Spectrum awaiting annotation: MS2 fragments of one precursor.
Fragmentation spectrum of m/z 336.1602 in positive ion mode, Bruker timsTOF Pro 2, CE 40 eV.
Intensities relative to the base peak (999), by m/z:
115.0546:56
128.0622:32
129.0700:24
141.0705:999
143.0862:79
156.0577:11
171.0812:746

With [M+H]+ as the ion type, we get M = 336.1602 - 1.0073 = 335.1529.
Neutral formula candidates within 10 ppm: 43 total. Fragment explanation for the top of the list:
C21H21NO3 +2.3 ppm, 99%
C14H18FN7O2 +6.9 ppm, 100%
C16H19F2N5O -8.5 ppm, 100%
Tie-break: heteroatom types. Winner C21H21NO3 (+2.3 ppm, RDBE 12); runner-up C14H18FN7O2 needs more element kinds.
Fragment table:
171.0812 C12H11O+, loss of C9H11NO2
143.0862 C11H11+, loss of C10H11NO3
141.0705 C11H9+, loss of C10H13NO3
128.0622 C10H8+, loss of C11H14NO3
115.0546 C9H7+, loss of C12H15NO3
Proposed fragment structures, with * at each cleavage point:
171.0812 *Cc1c(OC)ccc2ccccc12
143.0862 *Cc1c(*)ccc2ccccc12
141.0705 *Cc1c(*)ccc2ccccc12
128.0622 *c1ccc2ccccc2c1*
The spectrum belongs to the C21H21NO3 compound COc1ccc2ccccc2c1CNCc1cccc2c1OCCO2.
